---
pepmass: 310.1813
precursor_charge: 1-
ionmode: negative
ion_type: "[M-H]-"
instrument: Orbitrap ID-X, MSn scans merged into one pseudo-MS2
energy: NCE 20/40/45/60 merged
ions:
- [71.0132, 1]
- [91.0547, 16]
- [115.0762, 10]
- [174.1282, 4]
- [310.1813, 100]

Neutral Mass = 311.1885
Formula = C20H25NO2
Smiles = CC(C)CC(C(=O)O)N(Cc1ccccc1)Cc1ccccc1
Name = N,N-dibenzylleucine
